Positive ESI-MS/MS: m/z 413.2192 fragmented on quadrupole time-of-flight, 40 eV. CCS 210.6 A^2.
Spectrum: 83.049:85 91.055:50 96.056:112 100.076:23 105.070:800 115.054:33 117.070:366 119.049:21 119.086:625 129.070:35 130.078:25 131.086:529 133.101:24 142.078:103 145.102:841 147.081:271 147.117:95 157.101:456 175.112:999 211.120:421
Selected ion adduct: [M+H]+
Give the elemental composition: C22H28N4O4
Identify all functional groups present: amide; benzene ring; morpholine; pyrazole
Canonical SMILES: Cc1ccc(C2(C(=O)Nc3ccn(CC(=O)N4CCOCC4)n3)CCOCC2)cc1
